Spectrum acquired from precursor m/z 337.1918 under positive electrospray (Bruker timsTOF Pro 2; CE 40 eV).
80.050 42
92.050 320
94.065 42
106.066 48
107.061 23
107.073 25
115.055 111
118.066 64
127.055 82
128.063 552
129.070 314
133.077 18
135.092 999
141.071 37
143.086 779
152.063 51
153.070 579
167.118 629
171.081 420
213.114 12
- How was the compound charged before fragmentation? [M+H]+
- Neutral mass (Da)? 336.1838
- Formula: C21H24N2O2
- Assign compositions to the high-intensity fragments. 167.118 C9H15N2O+, 143.086 C11H11+, 135.092 C8H11N2+
- Structure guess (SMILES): COCCN(Cc1ccccn1)C(=O)C1CC12CCc1ccccc12
